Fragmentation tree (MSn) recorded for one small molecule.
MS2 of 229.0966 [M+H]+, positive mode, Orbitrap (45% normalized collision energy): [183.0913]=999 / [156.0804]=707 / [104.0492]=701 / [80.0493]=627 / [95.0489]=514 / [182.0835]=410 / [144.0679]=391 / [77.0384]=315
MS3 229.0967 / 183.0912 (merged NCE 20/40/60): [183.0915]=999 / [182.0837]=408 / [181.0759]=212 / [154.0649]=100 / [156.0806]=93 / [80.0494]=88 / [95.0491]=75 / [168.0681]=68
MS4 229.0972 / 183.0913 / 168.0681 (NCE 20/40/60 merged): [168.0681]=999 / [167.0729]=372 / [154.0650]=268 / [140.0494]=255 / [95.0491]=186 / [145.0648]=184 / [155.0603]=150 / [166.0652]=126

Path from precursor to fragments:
C13H13N2O2+, minus CH2O2 gives C12H11N2+, minus CH3 gives C11H8N2+
- Write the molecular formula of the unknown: C13H12N2O2
- SMILES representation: O=C(O)C1CC1c1cnn(-c2ccccc2)c1
